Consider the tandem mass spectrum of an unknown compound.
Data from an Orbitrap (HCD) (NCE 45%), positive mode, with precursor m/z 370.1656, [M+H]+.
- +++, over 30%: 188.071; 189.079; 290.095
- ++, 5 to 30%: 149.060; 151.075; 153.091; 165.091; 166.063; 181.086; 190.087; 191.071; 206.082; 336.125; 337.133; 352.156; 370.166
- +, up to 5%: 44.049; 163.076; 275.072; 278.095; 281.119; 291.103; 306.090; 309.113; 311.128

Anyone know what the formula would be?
C21H23NO5
Q: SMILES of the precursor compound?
COc1ccc2c(c1OC)CN(C)CCc1cc3c(cc1C(=O)C2)OCO3
Which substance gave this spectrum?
Allocryptopine
Family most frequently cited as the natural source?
Papaveraceae
